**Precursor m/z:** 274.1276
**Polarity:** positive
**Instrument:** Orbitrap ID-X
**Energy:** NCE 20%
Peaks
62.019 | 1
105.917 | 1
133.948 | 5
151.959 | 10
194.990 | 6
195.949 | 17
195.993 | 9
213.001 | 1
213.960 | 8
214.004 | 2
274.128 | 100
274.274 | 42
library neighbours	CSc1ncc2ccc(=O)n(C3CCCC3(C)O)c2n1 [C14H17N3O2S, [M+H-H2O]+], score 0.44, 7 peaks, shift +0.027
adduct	[M+Na]+
candidate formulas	C11H17N5O2 (+0.6 ppm), C11H25NOS2 (+2.5 ppm), C8H18FN5O3 (-3.9 ppm), C6H18ClN9 (+4.0 ppm)
formula	C11H17N5O2
